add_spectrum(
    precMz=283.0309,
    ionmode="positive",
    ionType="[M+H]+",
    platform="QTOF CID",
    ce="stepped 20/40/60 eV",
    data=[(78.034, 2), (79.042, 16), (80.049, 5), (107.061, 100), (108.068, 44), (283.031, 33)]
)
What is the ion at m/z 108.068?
C6H8N2+
Which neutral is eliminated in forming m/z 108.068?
C6H4ClO2S
Identify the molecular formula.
C12H11ClN2O2S
Substructures:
aniline nitrogen, sulfonamide, benzene ring, pyridine, aryl chloride
Compound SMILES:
CN(c1cccnc1)S(=O)(=O)c1ccccc1Cl
